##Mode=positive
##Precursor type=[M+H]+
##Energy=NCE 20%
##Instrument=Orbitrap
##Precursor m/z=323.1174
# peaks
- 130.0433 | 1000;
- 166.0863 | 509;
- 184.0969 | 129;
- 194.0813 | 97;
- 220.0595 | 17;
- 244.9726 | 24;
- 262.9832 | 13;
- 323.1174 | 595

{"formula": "C14H18N4O3S", "fragments": "194.0813 C10H12NO3+; 166.0863 C9H12NO2+; 130.0433 C4H8N3S+", "smiles": "CCc1nnc(NC(=O)CN2C(=O)C3CCCCC3C2=O)s1"}
